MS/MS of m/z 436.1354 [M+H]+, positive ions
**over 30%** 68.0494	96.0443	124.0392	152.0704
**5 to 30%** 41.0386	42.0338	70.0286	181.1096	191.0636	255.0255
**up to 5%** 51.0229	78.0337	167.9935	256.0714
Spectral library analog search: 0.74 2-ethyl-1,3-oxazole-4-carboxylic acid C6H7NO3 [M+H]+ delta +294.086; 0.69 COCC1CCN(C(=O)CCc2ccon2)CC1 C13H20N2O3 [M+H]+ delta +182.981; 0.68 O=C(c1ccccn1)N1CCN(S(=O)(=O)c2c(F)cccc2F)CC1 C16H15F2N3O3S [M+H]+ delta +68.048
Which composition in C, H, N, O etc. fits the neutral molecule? C20H25N3O4S2
Which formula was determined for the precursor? C20H26N3O4S2+
Major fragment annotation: 255.0255 C10H11N2O2S2+; 181.1096 C10H15NO2+; 152.0704 C8H10NO2+
The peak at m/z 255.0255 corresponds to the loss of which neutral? C10H15NO2
Rings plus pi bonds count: 10
Q: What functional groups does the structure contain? aniline nitrogen, sulfonamide, benzene ring, thiophene, pyrazole
Predicted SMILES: CCOc1ccc(OCC)c(NS(=O)(=O)c2c(C)sc(C)c2-c2cc(C)[nH]n2)c1
Instrument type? Orbitrap ID-X, MSn scans merged into one pseudo-MS2
Which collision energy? merged NCE 20/30/40/60
